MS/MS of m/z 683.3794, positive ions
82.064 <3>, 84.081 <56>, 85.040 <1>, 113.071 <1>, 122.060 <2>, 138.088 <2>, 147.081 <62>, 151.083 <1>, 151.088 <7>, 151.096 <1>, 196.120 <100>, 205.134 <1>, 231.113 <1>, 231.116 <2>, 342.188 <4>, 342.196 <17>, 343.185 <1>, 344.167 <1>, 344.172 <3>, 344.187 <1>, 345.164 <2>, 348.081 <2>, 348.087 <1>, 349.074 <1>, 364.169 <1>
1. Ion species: [2M+H]+
2. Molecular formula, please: C18H23N5O2
3. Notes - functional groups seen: amide; methoxy; secondary amine; benzene ring; piperidine
4. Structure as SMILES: COc1cccc2c1CCC2NC(=O)c1cn(C2CCNCC2)nn1
5. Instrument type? Bruker timsTOF Pro 2
6. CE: 40 eV
7. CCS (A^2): 269.9
